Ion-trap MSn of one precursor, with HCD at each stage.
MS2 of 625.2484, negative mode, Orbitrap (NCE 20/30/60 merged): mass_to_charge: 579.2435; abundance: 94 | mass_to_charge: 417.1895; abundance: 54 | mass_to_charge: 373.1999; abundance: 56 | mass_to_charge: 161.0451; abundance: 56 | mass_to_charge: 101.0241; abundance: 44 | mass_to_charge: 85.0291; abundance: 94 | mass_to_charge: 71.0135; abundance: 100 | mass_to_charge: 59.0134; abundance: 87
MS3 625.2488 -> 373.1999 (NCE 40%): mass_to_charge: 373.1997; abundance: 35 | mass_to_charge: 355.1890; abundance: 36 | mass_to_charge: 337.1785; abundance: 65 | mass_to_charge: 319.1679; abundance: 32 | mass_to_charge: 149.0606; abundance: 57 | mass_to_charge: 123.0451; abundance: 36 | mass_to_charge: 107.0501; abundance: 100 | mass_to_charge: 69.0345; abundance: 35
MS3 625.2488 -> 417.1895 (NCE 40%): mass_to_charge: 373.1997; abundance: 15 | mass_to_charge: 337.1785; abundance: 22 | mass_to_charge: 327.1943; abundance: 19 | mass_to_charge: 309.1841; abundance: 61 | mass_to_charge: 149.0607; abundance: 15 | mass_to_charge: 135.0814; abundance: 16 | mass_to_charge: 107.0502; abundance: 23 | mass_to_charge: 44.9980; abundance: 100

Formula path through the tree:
C30H41O14- -(C8H12O9)-> C22H29O5-
C30H41O14- -(C7H12O7)-> C23H29O7-
Adduct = [M+HCOO]-
Formula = C29H40O12
Class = Steroidal glycosides
Smiles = CC12CCC3C(CCC4(OC5OC(CO)C(O)C(O)C5O)C5OC5CCC34O)C1(O)CC(O)C2c1ccc(=O)oc1
